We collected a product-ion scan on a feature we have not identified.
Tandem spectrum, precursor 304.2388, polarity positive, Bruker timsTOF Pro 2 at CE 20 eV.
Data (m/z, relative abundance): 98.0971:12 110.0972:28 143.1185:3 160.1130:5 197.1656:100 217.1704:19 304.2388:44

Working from [M+H]+: M = 304.2388 - 1.0073 = 303.2315 Da.
6 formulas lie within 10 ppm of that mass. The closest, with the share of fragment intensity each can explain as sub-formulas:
C18H29N3O +1.5 ppm, 100%
C15H30FN3O2 -2.2 ppm, 85%
C16H34NO2P -3.9 ppm, 24%
C11H26FN9 +6.6 ppm, 95%
C15H33N3OS -9.6 ppm, 85%
C18H29N3O (+1.5 ppm, RDBE 6) gives the best fit to the product ions.
Fragment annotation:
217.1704 C14H21N2+, loss of C4H9NO
197.1656 C11H21N2O+, loss of C7H9N
160.1130 C11H14N+, loss of C7H16N2O
110.0972 C7H12N+, loss of C11H18N2O
98.0971 C6H12N+, loss of C12H18N2O
Parts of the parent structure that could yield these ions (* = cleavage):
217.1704 *C(C)N1CCC(Nc2ccc(C)cc2)CC1
197.1656 *C1CCN(C(C)C(=O)NCCC)CC1
110.0972 *C1CCN(C(*)C)CC1
Annotation: N(c1ccc(C)cc1)C1CCN(C(C)C(=O)NCCC)CC1, C18H29N3O
